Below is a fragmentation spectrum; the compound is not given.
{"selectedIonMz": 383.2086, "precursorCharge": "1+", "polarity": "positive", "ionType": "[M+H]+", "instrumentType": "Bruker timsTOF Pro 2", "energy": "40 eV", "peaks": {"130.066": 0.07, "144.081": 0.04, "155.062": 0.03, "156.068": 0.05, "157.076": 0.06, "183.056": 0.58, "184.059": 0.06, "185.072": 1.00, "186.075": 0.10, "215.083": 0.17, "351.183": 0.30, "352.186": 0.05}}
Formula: C21H26N4O3
Smiles: COCc1c(C(=O)N2CCC3(CCN(C)C3=O)CC2)cnn1-c1ccccc1
